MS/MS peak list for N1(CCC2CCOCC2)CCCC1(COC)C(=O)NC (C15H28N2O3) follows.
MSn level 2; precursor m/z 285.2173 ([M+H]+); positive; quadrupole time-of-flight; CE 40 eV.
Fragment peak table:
226.181=1.00 113.096=0.76 114.094=0.22 128.107=0.18 95.086=0.17 83.085=0.12 69.070=0.10 222.150=0.10 96.081=0.08 98.096=0.06 82.065=0.05 67.054=0.05
